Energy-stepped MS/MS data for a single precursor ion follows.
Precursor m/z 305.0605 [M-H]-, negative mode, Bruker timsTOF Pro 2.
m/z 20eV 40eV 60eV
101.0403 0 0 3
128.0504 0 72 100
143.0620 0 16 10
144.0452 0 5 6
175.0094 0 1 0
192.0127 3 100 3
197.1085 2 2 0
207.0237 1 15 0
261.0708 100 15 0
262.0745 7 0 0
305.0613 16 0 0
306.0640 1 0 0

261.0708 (C13H13N2O2S-) dominates at low energy and 128.0504 (C9H6N-) at high energy.
Q: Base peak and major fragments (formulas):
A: 261.0708 C13H13N2O2S-, 207.0237 C9H7N2O2S-, 192.0127 C9H6NO2S-, 128.0504 C9H6N-
Q: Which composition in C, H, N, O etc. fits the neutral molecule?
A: C14H14N2O4S
Q: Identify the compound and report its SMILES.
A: O=C(O)C1CCN(S(=O)(=O)c2cccc3cnccc23)C1
Q: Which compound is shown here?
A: 1-(isoquinoline-5-sulfonyl)pyrrolidine-3-carboxylic acid
